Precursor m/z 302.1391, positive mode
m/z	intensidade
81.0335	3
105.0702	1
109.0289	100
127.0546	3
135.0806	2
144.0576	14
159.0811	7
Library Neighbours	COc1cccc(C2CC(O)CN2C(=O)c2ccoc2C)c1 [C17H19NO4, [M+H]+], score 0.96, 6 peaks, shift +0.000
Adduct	[M+H]+
Neutral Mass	301.1314
Formula	C17H19NO4
Precursor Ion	C17H20NO4+
Fragments	159.0811 C11H11O+; 144.0576 C10H8O+; 109.0289 C6H5O2+; 81.0335 C5H5O+
Smiles	O=C(c1coc(C)c1)N1CC(O)CC1c1cccc(OC)c1
Instrument	Bruker timsTOF Pro 2
Collision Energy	40 eV
Ccs	169.8
